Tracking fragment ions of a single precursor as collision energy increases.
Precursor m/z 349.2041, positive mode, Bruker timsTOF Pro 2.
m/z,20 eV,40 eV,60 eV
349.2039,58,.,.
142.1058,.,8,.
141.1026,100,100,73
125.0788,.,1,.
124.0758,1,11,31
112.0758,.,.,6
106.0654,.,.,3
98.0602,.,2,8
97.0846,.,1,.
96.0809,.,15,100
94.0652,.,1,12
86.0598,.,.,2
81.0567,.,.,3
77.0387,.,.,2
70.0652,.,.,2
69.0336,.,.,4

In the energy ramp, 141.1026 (C7H13N2O+) starts as the base peak and 96.0809 (C6H10N+) ends as it.
{"adduct": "[M+H]+", "fragments": "141.1026 C7H13N2O+, 124.0758 C7H10NO+, 96.0809 C6H10N+, 94.0652 C6H8N+", "formula": "C18H25FN4O2", "smiles": "CC(C(=O)N1CCN(c2ccc(F)cc2)CC1)N1CCC(C(N)=O)C1"}
